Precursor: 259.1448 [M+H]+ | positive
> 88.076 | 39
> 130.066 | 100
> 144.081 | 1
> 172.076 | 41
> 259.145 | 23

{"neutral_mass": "258.1368", "formula": "C15H18N2O2", "fragments": "172.076 C11H10NO+, 130.066 C9H8N+, 88.076 C4H10NO+", "diagnostic_ions": "130.066 = indolylmethyl (quinolinium)", "rdbe": "8", "smiles": "O=C(CCc1c[nH]c2ccccc12)N1CCOCC1", "instrument": "Bruker timsTOF Pro 2", "collision_energy": "20 eV", "ccs": "158.6"}
